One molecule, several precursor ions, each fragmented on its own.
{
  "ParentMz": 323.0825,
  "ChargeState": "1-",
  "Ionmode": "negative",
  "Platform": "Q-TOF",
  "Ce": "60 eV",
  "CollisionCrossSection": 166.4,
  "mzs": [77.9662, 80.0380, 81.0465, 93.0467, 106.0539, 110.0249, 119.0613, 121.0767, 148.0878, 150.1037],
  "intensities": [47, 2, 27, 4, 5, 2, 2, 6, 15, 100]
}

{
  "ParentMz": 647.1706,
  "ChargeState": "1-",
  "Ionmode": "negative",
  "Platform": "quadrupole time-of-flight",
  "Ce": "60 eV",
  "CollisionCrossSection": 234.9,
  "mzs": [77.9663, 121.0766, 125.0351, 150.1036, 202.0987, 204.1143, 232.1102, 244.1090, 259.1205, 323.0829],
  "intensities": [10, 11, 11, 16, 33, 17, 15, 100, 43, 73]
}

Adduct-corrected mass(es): 324.0898 from 323.0825 as [M-H]-, 324.0889 from 647.1706 as [2M-H]-.
{"formula": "C13H16N4O4S", "fragments": "from the [2M-H]- precursor, 244.1090 C13H14N3O2-, 232.1102 C12H14N3O2-, 204.1143 C11H14N3O-, 202.0987 C11H12N3O-, 150.1036 C8H12N3-", "smiles": "NS(=O)(=O)c1cc(C(=O)N2CCCC(c3ccn[nH]3)C2)co1", "name": "4-[3-(1H-pyrazol-5-yl)piperidine-1-carbonyl]furan-2-sulfonamide"}
